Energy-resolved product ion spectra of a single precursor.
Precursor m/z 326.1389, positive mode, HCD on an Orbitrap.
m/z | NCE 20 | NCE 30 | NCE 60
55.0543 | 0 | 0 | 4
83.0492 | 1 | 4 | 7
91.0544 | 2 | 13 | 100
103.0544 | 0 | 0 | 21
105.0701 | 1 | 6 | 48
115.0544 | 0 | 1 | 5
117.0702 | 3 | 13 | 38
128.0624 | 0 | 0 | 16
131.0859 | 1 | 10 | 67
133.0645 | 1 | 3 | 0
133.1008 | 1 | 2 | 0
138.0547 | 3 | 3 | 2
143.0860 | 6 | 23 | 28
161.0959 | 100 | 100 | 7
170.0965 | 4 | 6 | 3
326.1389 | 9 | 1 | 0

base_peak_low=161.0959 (C11H13O+); base_peak_high=91.0544 (C7H7+)
{"adduct": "[M+H]+", "fragments": "161.0959 C11H13O+; 143.0860 C11H11+; 131.0859 C10H11+; 128.0624 C10H8+; 117.0702 C9H9+; 105.0701 C8H9+; 103.0544 C8H7+; 91.0544 C7H7+", "formula": "C19H19NO4", "smiles": "c1cccc(C2(C(=O)Nc3ccc4c(c3)OCO4)CCOCC2)c1"}
